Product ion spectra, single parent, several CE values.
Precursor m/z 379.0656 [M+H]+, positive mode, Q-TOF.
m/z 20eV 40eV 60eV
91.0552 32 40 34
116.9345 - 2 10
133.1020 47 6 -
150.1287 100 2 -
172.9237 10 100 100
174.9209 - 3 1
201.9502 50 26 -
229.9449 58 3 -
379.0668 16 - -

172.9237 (C5H2BrO2+) becomes the base peak at high energy, while 150.1287 (C10H16N+) holds that role at low energy.
FRAGMENTS	229.9449 C7H5BrNO3+; 201.9502 C6H5BrNO2+; 172.9237 C5H2BrO2+; 150.1287 C10H16N+; 133.1020 C10H13+; 116.9345 C3H2Br+; 91.0552 C7H7+
FORMULA	C17H19BrN2O3
SMILES	CCC(CNC(=O)CNC(=O)c1ccc(Br)o1)c1ccccc1
